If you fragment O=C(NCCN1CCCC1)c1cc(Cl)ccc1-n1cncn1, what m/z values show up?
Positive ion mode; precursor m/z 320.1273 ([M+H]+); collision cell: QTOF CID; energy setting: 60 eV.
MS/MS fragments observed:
TALL, >30%: m/z 123.0005 [C7H4Cl+]; 123.9958 [C6H3ClN+]; 150.0114 [C8H5ClN+]; 151.0067; 178.0175 [C8H5ClN3+]; 205.0280 [C9H6ClN4+]
MEDIUM, 5-30%: m/z 143.0493; 163.0065 [C8H4ClN2+]; 179.0016; 206.0120 [C9H5ClN3O+]
